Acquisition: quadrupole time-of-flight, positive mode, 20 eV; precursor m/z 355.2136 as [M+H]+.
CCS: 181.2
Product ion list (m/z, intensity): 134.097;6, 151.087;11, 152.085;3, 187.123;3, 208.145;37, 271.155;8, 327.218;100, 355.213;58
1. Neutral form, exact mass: 354.2056
2. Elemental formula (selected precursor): C20H27N4O2+
3. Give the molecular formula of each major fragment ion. 327.218 C19H27N4O+; 271.155 C15H19N4O+; 208.145 C11H18N3O+; 151.087 C8H11N2O+; 134.097 C9H12N+
4. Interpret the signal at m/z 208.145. C11H18N3O+
5. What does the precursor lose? CO (carbon monoxide) to 327.218
6. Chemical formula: C20H26N4O2
7. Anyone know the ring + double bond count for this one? 10
8. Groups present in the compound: amide, lactam, benzene ring, pyrazole
9. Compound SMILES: CC(C)Cn1nccc1C(=O)N1CCCNC(=O)C1Cc1ccccc1
